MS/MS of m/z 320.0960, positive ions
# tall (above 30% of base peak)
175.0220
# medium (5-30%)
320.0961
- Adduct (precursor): [M+H]+
- Neutral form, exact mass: 319.0878
- Possible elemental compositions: C15H15FN3O2P (+0.4 ppm), C16H17NO4S (+2.8 ppm), C11H18ClN5O2S (+5.5 ppm), C13H13N5O5 (-9.2 ppm), C12H10F5N5 (+9.7 ppm); 57 CHNOPSFCl formulas within 10 ppm
- Based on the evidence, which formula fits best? C16H17NO4S
- Fragment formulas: 175.0220 C10H7OS+
- RDBE: 9
- Any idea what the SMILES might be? COC(=O)C1(NC(=O)c2sc3ccccc3c2C)CCOC1
- Instrument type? Bruker timsTOF Pro 2
- Collision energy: 20 eV
- CCS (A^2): 170.0
